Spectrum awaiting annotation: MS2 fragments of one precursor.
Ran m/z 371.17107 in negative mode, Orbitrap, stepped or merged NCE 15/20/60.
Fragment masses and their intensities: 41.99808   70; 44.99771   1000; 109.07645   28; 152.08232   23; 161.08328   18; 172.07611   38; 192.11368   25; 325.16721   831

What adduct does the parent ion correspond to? [M+HCOO]-
Formula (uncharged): C18H22N4O2
Candidate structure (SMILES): CCc1nn(C)cc1C(=O)NC1CCC(=O)NC1c1ccccc1
